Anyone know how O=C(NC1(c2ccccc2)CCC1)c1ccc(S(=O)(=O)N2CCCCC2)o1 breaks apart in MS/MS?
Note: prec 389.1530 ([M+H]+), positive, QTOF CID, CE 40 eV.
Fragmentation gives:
strong (>30%): 103.054 131.086
medium (5-30%): 84.081 91.055 116.063 129.070 259.075
weak (<5%): 173.986
CCS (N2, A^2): 195.5
